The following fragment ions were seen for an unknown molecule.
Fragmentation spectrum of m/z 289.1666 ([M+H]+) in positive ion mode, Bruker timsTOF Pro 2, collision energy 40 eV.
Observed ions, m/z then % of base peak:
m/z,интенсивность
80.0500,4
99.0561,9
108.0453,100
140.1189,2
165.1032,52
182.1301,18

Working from [M+H]+: M = 289.1666 - 1.0073 = 288.1593 Da.
Neutral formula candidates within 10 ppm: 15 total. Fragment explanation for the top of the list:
C12H21FN4O3 -1.5 ppm, 100%
C15H20N4O2 +2.4 ppm, 100%
C13H25N2O3P -3.3 ppm, 100%
C8H17FN10O +7.8 ppm, 100%
Result: C15H20N4O2 (+2.4 ppm, RDBE 8). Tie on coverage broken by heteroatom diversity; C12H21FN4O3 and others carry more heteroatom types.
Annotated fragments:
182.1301 C9H16N3O+, loss of C6H5NO
165.1032 C9H13N2O+, loss of C6H8N2O
108.0453 C6H6NO+, loss of C9H15N3O
99.0561 C4H7N2O+, loss of C11H14N2O
80.0500 C5H6N+, loss of C10H15N3O2
These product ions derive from C1(NC(=O)c2c[nH]cc2C)CCC(Cc2nnc(C)o2)C1, molecular formula C15H20N4O2.
